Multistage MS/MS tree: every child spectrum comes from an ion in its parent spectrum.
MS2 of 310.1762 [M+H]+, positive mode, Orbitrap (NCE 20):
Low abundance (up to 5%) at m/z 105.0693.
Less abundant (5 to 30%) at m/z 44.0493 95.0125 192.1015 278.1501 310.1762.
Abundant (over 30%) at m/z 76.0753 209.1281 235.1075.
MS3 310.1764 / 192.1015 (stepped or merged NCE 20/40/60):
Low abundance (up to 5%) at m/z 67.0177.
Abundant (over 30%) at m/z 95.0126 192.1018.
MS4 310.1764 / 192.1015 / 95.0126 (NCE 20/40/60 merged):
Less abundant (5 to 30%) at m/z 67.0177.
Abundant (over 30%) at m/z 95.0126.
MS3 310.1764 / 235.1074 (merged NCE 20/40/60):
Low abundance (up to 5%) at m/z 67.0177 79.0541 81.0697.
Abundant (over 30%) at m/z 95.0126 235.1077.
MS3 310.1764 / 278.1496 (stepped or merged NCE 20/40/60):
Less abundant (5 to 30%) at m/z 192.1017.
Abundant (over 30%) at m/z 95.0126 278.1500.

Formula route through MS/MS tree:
C15H24N3O4+, minus C4H10N2O2 gives C11H14NO2+, minus C6H11N gives C5H3O2+
C15H24N3O4+, minus C3H9NO gives C12H15N2O3+
C15H24N3O4+, minus CH4O gives C14H20N3O3+
Formula	C15H23N3O4
Smiles	COCCNC(=O)NCC1CCN(C(=O)c2ccoc2)CC1
